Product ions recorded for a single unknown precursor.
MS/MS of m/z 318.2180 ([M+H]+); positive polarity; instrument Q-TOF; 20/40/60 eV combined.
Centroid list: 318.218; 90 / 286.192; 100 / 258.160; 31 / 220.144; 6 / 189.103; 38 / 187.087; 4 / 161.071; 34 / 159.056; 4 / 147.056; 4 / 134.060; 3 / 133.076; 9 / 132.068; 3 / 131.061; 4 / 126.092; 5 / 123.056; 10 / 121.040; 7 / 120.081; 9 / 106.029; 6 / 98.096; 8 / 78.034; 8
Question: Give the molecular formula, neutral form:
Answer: C18H27N3O2
Question: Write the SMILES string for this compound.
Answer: COC1(CNc2ccc(C(=O)N3CCC(C)CC3)cn2)CCC1
